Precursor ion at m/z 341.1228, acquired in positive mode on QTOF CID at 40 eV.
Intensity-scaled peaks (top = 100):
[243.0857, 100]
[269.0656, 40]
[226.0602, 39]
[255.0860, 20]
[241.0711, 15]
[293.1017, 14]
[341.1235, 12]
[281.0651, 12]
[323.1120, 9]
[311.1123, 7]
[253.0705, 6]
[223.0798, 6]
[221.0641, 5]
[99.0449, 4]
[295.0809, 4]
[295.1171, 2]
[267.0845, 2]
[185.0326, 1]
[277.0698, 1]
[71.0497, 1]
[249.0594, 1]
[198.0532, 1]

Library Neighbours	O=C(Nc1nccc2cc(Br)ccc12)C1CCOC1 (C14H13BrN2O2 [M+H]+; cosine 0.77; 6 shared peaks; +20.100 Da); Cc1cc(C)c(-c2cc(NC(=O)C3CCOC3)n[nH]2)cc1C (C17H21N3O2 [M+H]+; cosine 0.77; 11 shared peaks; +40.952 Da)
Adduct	[M+H]+
Candidate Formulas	C15H15F3N4O2 (+2.4 ppm), C12H21F5O3S (+7.0 ppm), C17H18F2O5 (+9.7 ppm); 76 CHNOPSFCl formulas within 10 ppm
Formula	C15H15F3N4O2
Fragments	269.0656 C11H8F3N4O+; 243.0857 C10H10F3N4+; 226.0602 C12H8N3O2+
Rdbe	9
Smiles	Cc1nc(-c2cc(NC(=O)C3CCOC3)cc(C(F)(F)F)c2)n[nH]1
Name	N-[3-(5-methyl-1H-1,2,4-triazol-3-yl)-5-(trifluoromethyl)phenyl]oxolane-3-carboxamide
